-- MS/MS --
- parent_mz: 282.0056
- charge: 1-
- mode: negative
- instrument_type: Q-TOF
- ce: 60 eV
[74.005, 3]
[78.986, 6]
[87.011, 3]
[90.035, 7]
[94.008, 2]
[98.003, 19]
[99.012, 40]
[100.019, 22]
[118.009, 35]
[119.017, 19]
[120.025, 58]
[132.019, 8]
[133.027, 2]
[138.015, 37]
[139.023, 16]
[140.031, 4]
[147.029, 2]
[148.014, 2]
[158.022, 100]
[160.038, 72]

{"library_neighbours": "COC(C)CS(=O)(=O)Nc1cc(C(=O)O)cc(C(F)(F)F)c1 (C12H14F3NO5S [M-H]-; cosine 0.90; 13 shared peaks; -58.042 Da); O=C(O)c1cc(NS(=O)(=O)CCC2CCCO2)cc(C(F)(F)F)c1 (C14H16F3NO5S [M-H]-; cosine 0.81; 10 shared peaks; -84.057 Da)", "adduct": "[M-H]-", "formula": "C9H8F3NO4S", "fragments": "160.038 C7H5F3N-; 158.022 C7H3F3N-; 140.031 C7H4F2N-; 138.015 C7H2F2N-; 90.035 C6H4N-; 78.986 CH3O2S-", "rdbe": "5", "smiles": "CS(=O)(=O)Nc1cc(C(=O)O)cc(C(F)(F)F)c1"}
